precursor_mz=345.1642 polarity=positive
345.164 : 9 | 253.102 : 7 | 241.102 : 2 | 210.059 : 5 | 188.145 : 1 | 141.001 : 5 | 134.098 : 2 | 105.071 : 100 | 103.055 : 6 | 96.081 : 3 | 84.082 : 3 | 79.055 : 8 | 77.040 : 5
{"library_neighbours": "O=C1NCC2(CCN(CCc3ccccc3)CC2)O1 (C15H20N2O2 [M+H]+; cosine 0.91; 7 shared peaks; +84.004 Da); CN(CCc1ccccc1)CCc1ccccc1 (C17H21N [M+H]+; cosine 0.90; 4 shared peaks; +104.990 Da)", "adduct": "[M+H]+", "candidate_formulas": "C10H25ClN6O5 (-1.7 ppm), C19H24N2O2S (+3.1 ppm), C10H21N10O2P (-5.0 ppm), C14H22F2N6S (-7.4 ppm); 62 CHNOPSFCl formulas within 10 ppm", "formula": "C19H24N2O2S", "fragments": "253.102 C12H17N2O2S+, 210.059 C10H12NO2S+, 141.001 C6H5O2S+, 105.071 C8H9+, 103.055 C8H7+, 84.082 C5H10N+, 79.055 C6H7+, 77.040 C6H5+", "diagnostic_ions": "77.040 = phenyl", "groups": "tertiary amine, sulfonamide, benzene ring, pyrrolidine", "smiles": "C1(CNS(=O)(=O)c2ccccc2)CCN(CCc2ccccc2)C1", "instrument": "Bruker timsTOF Pro 2", "collision_energy": "40 eV", "ccs": "184.4"}
